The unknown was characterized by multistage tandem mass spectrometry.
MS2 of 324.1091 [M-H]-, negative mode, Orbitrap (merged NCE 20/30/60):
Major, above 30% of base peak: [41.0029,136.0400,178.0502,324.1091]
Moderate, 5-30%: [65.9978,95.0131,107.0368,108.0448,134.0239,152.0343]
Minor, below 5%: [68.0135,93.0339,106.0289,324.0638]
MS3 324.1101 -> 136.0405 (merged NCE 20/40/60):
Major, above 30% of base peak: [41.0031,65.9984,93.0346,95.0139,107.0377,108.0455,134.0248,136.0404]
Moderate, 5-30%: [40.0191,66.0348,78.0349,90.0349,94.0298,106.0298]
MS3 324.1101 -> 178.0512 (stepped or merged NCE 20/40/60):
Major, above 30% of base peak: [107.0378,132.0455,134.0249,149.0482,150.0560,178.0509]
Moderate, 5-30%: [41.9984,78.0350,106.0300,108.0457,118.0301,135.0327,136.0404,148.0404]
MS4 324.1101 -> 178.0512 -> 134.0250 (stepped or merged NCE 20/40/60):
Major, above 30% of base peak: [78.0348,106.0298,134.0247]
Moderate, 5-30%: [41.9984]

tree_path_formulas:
C16H14N5O3- -(C9H8N4O)-> C7H6NO2-
C16H14N5O3- -(C7H6N4)-> C9H8NO3- -(C2H4O)-> C7H4NO2-
Candidate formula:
C16H15N5O3
Identify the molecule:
N-(2H-1,3-BENZODIOXOL-5-YL)-3-({IMIDAZO[1,2-A]PYRAZIN-3-YL}AMINO)PROPANAMIDE
Can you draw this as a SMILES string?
O=C(CCNc1cnc2cnccn12)Nc1ccc2c(c1)OCO2
